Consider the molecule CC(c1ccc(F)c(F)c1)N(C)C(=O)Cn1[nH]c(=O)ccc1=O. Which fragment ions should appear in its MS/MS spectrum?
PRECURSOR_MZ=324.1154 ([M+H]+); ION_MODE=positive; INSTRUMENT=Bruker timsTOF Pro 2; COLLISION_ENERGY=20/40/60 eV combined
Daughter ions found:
m/z  I(rel) (%)
72.045  3
80.013  20
91.054  3
101.039  17
113.035  9
115.036  3
121.044  10
125.035  37
141.052  55
153.030  100
184.072  13
212.089  4
